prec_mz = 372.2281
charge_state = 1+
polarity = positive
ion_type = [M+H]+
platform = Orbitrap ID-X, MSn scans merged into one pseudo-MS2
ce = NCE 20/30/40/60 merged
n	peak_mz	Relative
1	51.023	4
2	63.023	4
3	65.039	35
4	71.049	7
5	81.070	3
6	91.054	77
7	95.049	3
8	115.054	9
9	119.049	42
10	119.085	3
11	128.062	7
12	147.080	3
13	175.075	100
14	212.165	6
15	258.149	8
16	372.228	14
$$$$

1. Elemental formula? C21H29N3O3
2. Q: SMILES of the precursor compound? CCN1CCN(C2CCN(C(=O)c3cccc(C4CCOC4)c3)CC2)C1=O
3. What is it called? 1-ethyl-3-{1-[3-(oxolan-3-yl)benzoyl]piperidin-4-yl}imidazolidin-2-one
